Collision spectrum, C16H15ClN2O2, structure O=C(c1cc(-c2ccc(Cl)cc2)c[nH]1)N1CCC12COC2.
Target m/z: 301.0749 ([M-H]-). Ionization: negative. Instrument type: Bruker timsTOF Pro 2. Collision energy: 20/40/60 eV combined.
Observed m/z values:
major (>30%): 176.0278 [C10H7ClN-] / 219.0331 [C11H8ClN2O-] / 271.0642 [C15H12ClN2O-] / 283.0643 [C16H12ClN2O-] / 301.0748 [C16H14ClN2O2-] | moderate (5-30%): 175.0197 / 201.0224 [C11H6ClN2-] / 231.0332 [C12H8ClN2O-] / 243.0329 [C13H8ClN2O-] / 255.0687 [C15H12ClN2-] / 273.0433 [C14H10ClN2O2-] | minor (<5%): 80.0506 [C5H6N-] / 165.0451 [C11H5N2-] / 174.0123 [C10H5ClN-] / 204.0213 [C11H7ClNO-] / 228.0592 / 240.0585 / 256.0534 [C15H11ClNO-] / 273.0809 [C15H14ClN2O-]
Collision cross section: 175.1
